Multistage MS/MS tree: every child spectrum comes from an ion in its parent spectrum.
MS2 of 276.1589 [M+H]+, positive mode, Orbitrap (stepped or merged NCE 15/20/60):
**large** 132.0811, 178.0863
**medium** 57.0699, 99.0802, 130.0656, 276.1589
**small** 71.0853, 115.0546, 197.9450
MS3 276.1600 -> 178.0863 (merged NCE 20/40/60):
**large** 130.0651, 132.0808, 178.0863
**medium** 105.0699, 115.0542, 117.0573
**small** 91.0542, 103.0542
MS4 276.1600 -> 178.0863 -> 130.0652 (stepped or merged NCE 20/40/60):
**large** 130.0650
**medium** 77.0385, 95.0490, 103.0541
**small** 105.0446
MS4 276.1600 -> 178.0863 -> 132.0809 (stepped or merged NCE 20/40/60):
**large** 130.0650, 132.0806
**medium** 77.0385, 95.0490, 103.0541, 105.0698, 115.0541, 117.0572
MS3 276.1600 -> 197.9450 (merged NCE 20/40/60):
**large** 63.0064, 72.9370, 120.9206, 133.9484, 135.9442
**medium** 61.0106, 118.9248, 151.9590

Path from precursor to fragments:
C16H22NO3+ -(C6H10O)-> C10H12NO2+ -(CH4O2)-> C9H8N+
C16H22NO3+ -(C6H10O)-> C10H12NO2+ -(CH2O2)-> C9H10N+
Question: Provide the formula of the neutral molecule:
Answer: C16H21NO3
Question: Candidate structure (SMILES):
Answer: CC(C)(C)CC(=O)N1Cc2ccccc2CC1C(=O)O
